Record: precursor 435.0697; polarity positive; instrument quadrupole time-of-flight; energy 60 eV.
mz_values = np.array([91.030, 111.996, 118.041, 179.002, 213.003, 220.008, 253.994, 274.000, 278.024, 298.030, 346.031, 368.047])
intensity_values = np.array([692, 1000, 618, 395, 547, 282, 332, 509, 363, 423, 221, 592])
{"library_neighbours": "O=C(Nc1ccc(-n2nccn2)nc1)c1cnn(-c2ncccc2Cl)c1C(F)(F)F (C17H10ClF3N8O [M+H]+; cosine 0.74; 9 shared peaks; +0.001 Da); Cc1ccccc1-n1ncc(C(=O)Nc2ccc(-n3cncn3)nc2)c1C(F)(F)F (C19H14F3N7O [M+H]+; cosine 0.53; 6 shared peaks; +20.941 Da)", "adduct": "[M+H]+", "neutral_mass": "434.0618", "formula": "C17H10ClF3N8O", "smiles": "O=C(Nc1ccc(-n2cncn2)nc1)c1cnn(-c2ncccc2Cl)c1C(F)(F)F"}
